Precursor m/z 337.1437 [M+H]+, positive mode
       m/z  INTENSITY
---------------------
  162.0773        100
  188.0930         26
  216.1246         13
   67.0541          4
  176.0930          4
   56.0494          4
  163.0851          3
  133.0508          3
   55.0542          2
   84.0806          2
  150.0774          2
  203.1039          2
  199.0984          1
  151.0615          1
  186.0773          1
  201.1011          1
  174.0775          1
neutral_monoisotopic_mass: 336.1368. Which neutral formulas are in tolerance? C21H20O4 (+0.8 ppm), C14H20N6O2S (-1.3 ppm), C13H21F5O4 (+1.3 ppm), C8H19F3N6O5 (-1.4 ppm); 29 CHNOPSFCl formulas within 5 ppm. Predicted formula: C14H20N6O2S. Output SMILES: Cn1ncc2c(N3CCC(NS(=O)(=O)C4CC4)CC3)ncnc21. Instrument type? Orbitrap ID-X. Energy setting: NCE 60.
